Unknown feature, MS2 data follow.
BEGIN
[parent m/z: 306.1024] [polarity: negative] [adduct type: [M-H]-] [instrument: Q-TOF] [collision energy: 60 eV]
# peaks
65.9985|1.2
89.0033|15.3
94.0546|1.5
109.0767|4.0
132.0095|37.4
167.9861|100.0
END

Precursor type [M-H]-; M(neutral) = 306.1024 + 1.0073 = 307.1097 Da.
Within 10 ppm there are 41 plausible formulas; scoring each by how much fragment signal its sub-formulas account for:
C8H18ClN9S +0.8 ppm, 100%
C13H17N5O2S -2.0 ppm, 100%
C15H18ClN3O2 +3.0 ppm, 100%
C14H18N3O3P +3.6 ppm, 100%
C10H19Cl2N7 +5.8 ppm, 100%
Fragments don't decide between C15H18ClN3O2 and C10H19Cl2N7 here. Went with C15H18ClN3O2 (+3.0 ppm, RDBE 8).
Fragment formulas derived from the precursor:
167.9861 C7H3ClNO2-, loss of C8H14N2
132.0095 C7H2NO2-, loss of C8H15ClN2
109.0767 C6H9N2-, loss of C9H8ClNO2
89.0033 C6HO-, loss of C9H16ClN3O
Q: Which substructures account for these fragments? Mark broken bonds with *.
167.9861 *Oc1ccc(NC(*)=O)cc1Cl
109.0767 *n1ccnc1C(C)C
Structure: n1ccn(CC(=O)Nc2ccc(OC)c(Cl)c2)c1C(C)C (C15H18ClN3O2).
